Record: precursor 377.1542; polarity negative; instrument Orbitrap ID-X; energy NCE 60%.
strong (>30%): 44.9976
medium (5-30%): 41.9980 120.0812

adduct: [M+HCOO]-
neutral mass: 332.1558
candidate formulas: C16H18F2N6 (-0.3 ppm), C18H24N2O2S (+0.4 ppm), C13H27F3N2S2 (-2.3 ppm), C15H22F6O (-4.5 ppm), C23H21FO (-5.0 ppm); 27 CHNOPSFCl formulas within 5 ppm
formula: C18H24N2O2S
fragments: 41.9980 CNO-
rdbe: 8
smiles: Cc1ccc(NC(=O)NCCC(CCO)c2cccs2)cc1C
